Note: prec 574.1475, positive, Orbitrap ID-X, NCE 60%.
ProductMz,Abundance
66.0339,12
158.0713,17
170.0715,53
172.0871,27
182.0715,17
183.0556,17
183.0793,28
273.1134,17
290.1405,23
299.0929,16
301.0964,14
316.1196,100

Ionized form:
[M+H]+
What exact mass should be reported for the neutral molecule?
573.1406
Chemical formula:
C25H22F3N7O4S
Which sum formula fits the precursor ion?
C25H23F3N7O4S+
Identify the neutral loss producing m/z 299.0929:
C7H12F3N3O3S
Ontology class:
Organonitrogen compounds / Amines
Give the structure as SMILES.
CN(c1ccc(NC(=O)Nc2ccc(OC(F)(F)F)cc2)cc1)c1ccnc(Nc2cccc(S(N)(=O)=O)c2)n1
